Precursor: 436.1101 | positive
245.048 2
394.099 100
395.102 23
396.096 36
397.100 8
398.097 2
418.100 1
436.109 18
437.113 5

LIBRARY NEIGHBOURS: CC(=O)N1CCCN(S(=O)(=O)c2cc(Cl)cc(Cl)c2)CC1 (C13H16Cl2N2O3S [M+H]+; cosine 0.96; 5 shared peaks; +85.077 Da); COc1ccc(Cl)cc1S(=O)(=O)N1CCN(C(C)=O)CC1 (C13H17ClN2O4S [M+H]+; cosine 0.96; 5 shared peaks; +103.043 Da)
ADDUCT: [M+H]+
CANDIDATE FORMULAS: C20H22ClN3O4S (+2.0 ppm), C18H15F6N3O3 (+2.4 ppm), C12H17F4N5O8 (+3.4 ppm), C16H18ClN9O2S (+8.2 ppm); 260 CHNOPSFCl formulas within 10 ppm
FORMULA: C20H22ClN3O4S
FRAGMENTS: 394.099 C18H21ClN3O3S+
SMILES: CC(=O)Nc1ccc(NC(=O)c2cc(S(=O)(=O)N3CCCCC3)ccc2Cl)cc1
INSTRUMENT: Bruker timsTOF Pro 2
COLLISION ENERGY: 20 eV
CCS: 198.2
